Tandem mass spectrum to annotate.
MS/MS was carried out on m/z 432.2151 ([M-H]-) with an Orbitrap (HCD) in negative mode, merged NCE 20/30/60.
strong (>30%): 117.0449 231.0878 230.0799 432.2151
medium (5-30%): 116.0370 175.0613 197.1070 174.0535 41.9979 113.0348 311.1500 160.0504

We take [M-H]-, so the intact neutral weighs 432.2151 + 1.0073 = 433.2224 Da.
Entry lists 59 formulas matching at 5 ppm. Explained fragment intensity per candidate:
C23H35N3OS2 +0.5 ppm, 96%
C23H27N7O2 -0.6 ppm, 100%
C20H28FN7O3 -3.2 ppm, 100%
Candidate C23H27N7O2 preferred (-0.6 ppm, RDBE 14); candidates such as C20H28FN7O3 achieve the same coverage only with more heteroatom kinds.
Reading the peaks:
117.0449 C7H5N2-, loss of C16H21N5O2
116.0370 C7H4N2-, loss of C16H22N5O2
113.0348 C4H5N2O2-, loss of C19H21N5
41.9979 CNO-, loss of C22H26N6O; cyanate
Taken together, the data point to CCC(=O)NNC(=O)c1ccc(-n2nnnc2C2(Nc3ccccc3)CCCCC2)cc1 (C23H27N7O2).
